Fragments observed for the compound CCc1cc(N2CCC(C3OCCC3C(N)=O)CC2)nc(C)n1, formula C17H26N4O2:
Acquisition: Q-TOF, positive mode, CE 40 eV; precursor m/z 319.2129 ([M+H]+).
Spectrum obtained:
[121.077:2 = C7H9N2+; 138.103:5 = C7H12N3+; 150.103:34 = C8H12N3+; 163.111:3; 164.117:5 = C9H14N3+; 176.118:4 = C10H14N3+; 190.134:3 = C11H16N3+; 204.150:5 = C12H18N3+; 216.150:3 = C13H18N3+; 234.161:7 = C13H20N3O+; 302.186:11 = C17H24N3O2+; 319.213:100 = C17H27N4O2+]
Ion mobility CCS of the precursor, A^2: 181.7
